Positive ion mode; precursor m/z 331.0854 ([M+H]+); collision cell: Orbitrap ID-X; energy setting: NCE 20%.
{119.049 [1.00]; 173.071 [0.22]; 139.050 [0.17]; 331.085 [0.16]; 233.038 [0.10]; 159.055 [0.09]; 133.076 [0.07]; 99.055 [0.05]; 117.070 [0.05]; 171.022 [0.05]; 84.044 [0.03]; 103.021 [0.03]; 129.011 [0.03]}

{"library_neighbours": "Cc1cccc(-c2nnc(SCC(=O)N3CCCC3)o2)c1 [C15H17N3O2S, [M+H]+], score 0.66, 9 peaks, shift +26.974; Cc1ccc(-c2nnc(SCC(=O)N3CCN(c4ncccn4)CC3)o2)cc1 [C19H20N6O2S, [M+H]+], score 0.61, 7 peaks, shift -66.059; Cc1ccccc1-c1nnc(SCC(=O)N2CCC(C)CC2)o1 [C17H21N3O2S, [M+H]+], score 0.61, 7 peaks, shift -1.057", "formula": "C15H14N4O3S", "fragments": "233.038 C11H9N2O2S+; 159.055 C9H7N2O+; 139.050 C6H7N2O2+; 133.076 C8H9N2+; 99.055 C4H7N2O+", "smiles": "S(CC(=O)Nc1cc(C)on1)c1nnc(-c2ccccc2C)o1"}
